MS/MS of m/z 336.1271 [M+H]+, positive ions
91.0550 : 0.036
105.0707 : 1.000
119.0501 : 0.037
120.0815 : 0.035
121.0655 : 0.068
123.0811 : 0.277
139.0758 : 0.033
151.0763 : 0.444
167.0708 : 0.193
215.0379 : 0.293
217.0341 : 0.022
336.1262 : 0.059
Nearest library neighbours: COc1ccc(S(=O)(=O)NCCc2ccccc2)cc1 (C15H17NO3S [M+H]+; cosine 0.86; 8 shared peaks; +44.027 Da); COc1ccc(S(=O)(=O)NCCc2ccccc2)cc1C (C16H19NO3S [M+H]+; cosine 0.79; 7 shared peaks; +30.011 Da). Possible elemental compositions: C10H21N7O2S2 (0.0 ppm), C14H22FNO5S (-1.3 ppm), C17H21NO4S (+2.1 ppm), C10H16ClF2N9 (+3.9 ppm), C10H13F4N9 (-9.5 ppm); 60 CHNOPSFCl formulas within 10 ppm. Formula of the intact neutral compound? C17H21NO4S. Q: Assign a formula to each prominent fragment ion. 215.0379 C9H11O4S+, 151.0763 C9H11O2+, 105.0707 C8H9+. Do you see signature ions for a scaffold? 91.0550 = benzyl/tropylium. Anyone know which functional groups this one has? methoxy, sulfonamide, benzene ring. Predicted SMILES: Cc1cc(OC)c(S(=O)(=O)NCCc2ccccc2)cc1OC. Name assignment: 2,5-dimethoxy-4-methyl-N-(2-phenylethyl)benzene-1-sulfonamide. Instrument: Bruker timsTOF Pro 2. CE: 20 eV. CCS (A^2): 175.6.
